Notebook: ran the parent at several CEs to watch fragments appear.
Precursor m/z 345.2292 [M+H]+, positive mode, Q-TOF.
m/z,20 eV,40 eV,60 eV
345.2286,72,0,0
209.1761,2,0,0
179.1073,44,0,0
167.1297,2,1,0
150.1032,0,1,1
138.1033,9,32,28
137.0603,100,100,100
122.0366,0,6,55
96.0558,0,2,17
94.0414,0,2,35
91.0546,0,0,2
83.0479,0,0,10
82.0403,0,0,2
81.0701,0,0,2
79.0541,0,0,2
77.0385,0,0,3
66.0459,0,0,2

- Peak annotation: 179.1073 C11H15O2+, 138.1033 C7H12N3+, 137.0603 C8H9O2+, 96.0558 C4H6N3+, 94.0414 C4H4N3+
- Based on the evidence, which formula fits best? C19H28N4O2
- In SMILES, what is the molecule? COc1cc(CNCc2nnc3n2CCCCC3)ccc1OC(C)C
